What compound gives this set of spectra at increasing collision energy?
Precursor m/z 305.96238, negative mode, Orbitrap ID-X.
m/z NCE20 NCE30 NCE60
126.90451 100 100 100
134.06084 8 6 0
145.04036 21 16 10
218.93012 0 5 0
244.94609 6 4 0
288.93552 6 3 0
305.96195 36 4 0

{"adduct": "[M-H]-", "formula": "C9H10INO3", "smiles": "c1cc(CC(N)C(=O)O)cc(I)c1O", "name": "3-Iodo-L-tyrosine"}
